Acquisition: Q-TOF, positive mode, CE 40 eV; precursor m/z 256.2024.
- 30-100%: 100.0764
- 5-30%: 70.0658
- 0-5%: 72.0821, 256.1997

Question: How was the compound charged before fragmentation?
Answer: [M+H]+
Question: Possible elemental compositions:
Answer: C13H25N3O2 (+1.7 ppm)
Question: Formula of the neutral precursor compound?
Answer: C13H25N3O2
Question: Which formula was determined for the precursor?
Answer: C13H26N3O2+
Question: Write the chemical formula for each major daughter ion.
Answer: 100.0764 C5H10NO+, 70.0658 C4H8N+
Question: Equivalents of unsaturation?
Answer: 3
Question: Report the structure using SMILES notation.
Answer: CN1CCCC(CNC(=O)C2COCCN2C)C1
